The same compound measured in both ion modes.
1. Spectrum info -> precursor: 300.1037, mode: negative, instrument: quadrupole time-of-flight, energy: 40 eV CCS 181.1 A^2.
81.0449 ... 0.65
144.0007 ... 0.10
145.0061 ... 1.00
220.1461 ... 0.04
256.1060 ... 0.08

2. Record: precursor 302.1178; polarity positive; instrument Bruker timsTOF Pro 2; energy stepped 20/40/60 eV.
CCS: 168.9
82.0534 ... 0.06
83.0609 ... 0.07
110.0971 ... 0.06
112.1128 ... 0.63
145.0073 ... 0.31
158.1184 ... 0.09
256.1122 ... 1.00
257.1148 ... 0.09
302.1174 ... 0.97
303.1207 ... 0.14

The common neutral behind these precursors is 301.1110 from 300.1037 as [M-H]-; 301.1105 from 302.1178 as [M+H]+.
Formula: C12H19N3O4S
Fragments: from the [M-H]- precursor, 144.0007 C4H4N2O2S-, 81.0449 C4H5N2-
Smiles: Cc1[nH]ncc1S(=O)(=O)N1CCCCCCC1C(=O)O
